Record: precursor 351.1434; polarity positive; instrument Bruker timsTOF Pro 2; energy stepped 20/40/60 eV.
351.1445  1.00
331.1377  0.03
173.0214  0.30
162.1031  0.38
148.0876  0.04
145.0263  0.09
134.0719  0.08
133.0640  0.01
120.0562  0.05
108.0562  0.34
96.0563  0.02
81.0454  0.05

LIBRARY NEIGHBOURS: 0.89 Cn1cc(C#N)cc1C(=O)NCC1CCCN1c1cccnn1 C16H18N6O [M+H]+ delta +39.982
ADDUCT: [M+H]+
FORMULA: C17H17F3N4O
NAME: 3-(difluoromethyl)-2-fluoro-N-{[1-(pyridazin-3-yl)pyrrolidin-2-yl]methyl}benzamide
SMILES: O=C(NCC1CCCN1c1cccnn1)c1cccc(C(F)F)c1F
